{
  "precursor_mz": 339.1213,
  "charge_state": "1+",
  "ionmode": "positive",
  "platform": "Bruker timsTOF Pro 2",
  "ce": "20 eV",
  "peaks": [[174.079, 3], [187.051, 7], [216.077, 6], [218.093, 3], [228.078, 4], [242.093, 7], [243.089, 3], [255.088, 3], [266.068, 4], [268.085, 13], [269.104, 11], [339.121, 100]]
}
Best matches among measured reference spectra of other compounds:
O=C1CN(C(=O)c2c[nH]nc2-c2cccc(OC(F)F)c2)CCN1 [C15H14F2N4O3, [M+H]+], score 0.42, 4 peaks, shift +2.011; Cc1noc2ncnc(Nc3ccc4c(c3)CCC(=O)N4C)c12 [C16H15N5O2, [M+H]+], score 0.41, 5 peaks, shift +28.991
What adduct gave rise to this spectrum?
[M+H]+
Anyone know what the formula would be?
C16H14N6O3
Any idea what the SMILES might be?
Cc1nc(Cc2noc(-c3cc(C4CC4)nc4onc(C)c34)n2)no1
